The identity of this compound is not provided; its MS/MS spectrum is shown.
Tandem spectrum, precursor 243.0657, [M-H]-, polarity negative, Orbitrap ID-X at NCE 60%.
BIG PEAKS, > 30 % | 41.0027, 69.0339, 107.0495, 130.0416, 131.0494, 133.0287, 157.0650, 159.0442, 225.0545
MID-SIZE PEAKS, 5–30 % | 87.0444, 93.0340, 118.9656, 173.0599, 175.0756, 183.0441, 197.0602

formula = C14H12O4
groups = phenol; benzene ring
smiles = Oc1cc(O)cc(C=Cc2c(O)cccc2O)c1
name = Gnetol
